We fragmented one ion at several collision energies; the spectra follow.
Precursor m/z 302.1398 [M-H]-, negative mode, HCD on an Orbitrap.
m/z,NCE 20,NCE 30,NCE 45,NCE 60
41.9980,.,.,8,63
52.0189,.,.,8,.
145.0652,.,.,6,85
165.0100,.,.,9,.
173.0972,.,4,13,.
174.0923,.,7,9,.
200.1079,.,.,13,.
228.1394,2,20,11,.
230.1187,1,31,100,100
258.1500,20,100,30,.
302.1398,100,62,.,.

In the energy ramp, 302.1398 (C17H20NO4-) starts as the base peak and 230.1187 (C14H16NO2-) ends as it.
Fragments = 258.1500 C16H20NO2-; 230.1187 C14H16NO2-; 228.1394 C15H18NO-; 200.1079 C13H14NO-; 145.0652 C10H9O-; 41.9980 CNO-
Formula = C17H21NO4
Smiles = C1CC(NC(=O)c2ccc(C3CCC3)cc2)(C(=O)O)CCO1
